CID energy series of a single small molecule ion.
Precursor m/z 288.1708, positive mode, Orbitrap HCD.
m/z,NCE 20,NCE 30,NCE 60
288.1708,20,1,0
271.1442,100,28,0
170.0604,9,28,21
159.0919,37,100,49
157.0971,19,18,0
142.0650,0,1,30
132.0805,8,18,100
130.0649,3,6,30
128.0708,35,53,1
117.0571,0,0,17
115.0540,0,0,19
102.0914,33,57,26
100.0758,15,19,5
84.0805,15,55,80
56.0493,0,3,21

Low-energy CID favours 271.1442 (C16H19N2O2+), whereas high-energy CID favours 132.0805 (C9H10N+).
- Note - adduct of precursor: [M+H]+
- Molecular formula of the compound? C16H21N3O2
- SMILES: NC(Cc1c[nH]c2ccccc12)C(=O)N1CCCC(O)C1
